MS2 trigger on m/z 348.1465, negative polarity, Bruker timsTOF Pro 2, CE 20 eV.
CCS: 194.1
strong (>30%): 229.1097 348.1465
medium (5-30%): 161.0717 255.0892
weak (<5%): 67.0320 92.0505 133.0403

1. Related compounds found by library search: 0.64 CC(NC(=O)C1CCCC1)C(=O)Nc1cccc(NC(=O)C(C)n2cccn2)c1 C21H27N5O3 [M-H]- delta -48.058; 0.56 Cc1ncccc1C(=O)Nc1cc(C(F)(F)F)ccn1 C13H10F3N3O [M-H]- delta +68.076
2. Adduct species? [M-H]-
3. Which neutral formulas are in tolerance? C19H19N5O2 (-0.3 ppm), C16H28FNO2S2 (-2.2 ppm), C9H25FN5O6P (+3.2 ppm), C15H28Cl2F3N (-3.8 ppm); 50 CHNOPSFCl formulas within 10 ppm
4. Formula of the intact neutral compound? C19H19N5O2
5. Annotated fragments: 255.0892 C13H11N4O2-; 229.1097 C12H13N4O-; 161.0717 C9H9N2O-; 133.0403 C7H5N2O-; 67.0320 C3H3N2-
6. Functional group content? amide; urea; benzene ring; pyrazole
7. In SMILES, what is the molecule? O=C(CCn1cccn1)Nc1ccc(NC(=O)Nc2ccccc2)cc1
